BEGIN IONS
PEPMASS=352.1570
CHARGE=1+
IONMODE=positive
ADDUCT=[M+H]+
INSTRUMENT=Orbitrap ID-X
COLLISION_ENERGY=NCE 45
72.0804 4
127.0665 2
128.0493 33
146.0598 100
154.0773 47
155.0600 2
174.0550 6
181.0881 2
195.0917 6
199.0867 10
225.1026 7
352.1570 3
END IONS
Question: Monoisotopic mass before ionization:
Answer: 351.1495
Question: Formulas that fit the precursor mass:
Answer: C19H18FN5O (+0.5 ppm), C10H21N7O7 (-1.5 ppm), C10H24ClF2N5O4 (+3.5 ppm), C14H18F5N5 (+4.2 ppm), C18H23ClFN3O (-4.7 ppm); 28 CHNOPSFCl formulas within 5 ppm
Question: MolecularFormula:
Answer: C19H18FN5O
Question: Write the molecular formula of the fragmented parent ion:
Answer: C19H19FN5O+
Question: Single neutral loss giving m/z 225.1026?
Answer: C5H6FN3
Question: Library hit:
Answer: 1-[4-(5-fluoro-6-methylpyrimidin-4-yl)piperazine-1-carbonyl]isoquinoline
Question: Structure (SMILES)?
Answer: N1(C(=O)c2nccc3ccccc23)CCN(c2ncnc(C)c2F)CC1
